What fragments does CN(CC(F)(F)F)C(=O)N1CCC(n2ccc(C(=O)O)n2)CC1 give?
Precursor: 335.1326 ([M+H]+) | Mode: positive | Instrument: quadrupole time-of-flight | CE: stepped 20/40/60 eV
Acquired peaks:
strong (>30%): 222.088 [C10H12N3O3+]
medium (5-30%): 90.035 95.024 [C4H3N2O+] 110.061 [C6H8NO+] 140.032 [C4H5F3NO+] 204.077 223.097
weak (<5%): 125.035 [C5H5N2O2+] 169.059 [C5H8F3N2O+] 335.135 [C13H18F3N4O3+]
